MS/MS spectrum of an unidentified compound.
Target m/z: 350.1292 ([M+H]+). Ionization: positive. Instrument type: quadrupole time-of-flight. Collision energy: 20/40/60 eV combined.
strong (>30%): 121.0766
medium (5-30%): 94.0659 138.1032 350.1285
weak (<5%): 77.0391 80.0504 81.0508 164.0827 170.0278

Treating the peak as [M+H]+ leaves a neutral of 350.1292 - 1.0073 = 349.1219 Da.
Even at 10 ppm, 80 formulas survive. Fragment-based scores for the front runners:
C10H14F3N9O2 -1.0 ppm, 100%
C13H13F2N9O +2.3 ppm, 100%
C11H18F2N7O2P -2.4 ppm, 100%
C15H19N5O3S +3.0 ppm, 99%
Fragment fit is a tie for C15H19N5O3S and C10H14F3N9O2. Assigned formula C15H19N5O3S (+3.0 ppm, RDBE 9).
With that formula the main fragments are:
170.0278 C7H8NO2S+, loss of C8H12N4O
138.1032 C7H12N3+, loss of C8H8N2O3S
121.0766 C7H9N2+, loss of C8H11N3O3S
94.0659 C6H8N+, loss of C9H12N4O3S
Verdict: NS(=O)(=O)c1cccc(CNC(=O)NC2CCCc3cn[nH]c32)c1 (formula C15H19N5O3S).
Mirror-image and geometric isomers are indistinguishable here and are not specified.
